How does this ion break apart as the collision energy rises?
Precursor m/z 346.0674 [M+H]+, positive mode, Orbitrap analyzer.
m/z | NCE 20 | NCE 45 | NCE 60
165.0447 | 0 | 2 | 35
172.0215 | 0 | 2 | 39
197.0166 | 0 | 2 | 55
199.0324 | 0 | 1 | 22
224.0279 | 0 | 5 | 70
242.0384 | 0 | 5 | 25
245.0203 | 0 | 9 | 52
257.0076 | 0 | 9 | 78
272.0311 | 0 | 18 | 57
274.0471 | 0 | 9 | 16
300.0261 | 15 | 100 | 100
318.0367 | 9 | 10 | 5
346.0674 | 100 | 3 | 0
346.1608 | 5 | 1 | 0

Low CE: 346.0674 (C16H16N3O2S2+) most intense. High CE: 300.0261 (C14H10N3OS2+) most intense.
1. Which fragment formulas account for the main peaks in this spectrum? 318.0367 C14H12N3O2S2+; 300.0261 C14H10N3OS2+; 274.0471 C13H12N3S2+; 272.0311 C13H10N3S2+; 242.0384 C12H8N3OS+; 224.0279 C12H6N3S+
2. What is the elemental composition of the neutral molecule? C16H15N3O2S2
3. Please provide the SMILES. n1c(SC)nc2sc(C(=O)OCC)c(N)c2c1-c1ccccc1
4. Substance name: ethyl 5-amino-2-(methylsulfanyl)-4-phenylthieno[2,3-d]pyrimidine-6-carboxylate
